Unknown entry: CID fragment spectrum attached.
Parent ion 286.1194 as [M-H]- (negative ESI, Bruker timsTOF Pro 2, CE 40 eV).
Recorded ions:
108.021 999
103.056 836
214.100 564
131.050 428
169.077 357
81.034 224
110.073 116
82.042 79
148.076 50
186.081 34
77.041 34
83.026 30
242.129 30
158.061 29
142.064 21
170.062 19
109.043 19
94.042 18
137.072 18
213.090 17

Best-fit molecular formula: C15H17N3O3. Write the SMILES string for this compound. CCn1cc(NC(=O)CCc2ccc(C(=O)O)cc2)cn1.
